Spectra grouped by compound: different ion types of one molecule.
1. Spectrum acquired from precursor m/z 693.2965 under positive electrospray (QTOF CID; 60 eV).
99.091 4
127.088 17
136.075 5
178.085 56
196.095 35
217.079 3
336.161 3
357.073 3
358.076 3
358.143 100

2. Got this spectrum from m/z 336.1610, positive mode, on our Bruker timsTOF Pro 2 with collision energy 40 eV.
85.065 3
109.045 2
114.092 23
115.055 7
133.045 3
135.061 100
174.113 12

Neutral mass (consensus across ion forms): 335.1536 from 693.2965 as [2M+Na]+, 335.1537 from 336.1610 as [M+H]+
{"formula": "C18H22FNO4", "fragments": "from the [M+H]+ precursor, 174.113 C8H16NO3+, 135.061 C9H8F+, 114.092 C6H12NO+, 85.065 C5H9O+", "smiles": "C1CC(C(=O)N(CCC(=O)O)CC2CCCO2)c2ccc(F)cc21"}
